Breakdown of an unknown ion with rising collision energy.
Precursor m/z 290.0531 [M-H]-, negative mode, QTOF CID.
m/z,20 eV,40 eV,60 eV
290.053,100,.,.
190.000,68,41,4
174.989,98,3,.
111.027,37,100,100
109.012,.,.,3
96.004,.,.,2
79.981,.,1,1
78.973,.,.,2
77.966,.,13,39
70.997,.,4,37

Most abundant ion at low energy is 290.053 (C11H16NO4S2-); at high energy it is 111.027 (C6H7S-).
1. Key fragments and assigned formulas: 190.000 C6H8NO2S2-; 174.989 C6H7O2S2-; 111.027 C6H7S-; 77.966 NO2S-
2. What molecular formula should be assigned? C11H17NO4S2
3. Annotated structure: CC(C)C(NS(=O)(=O)c1sc(C)cc1C)C(=O)O
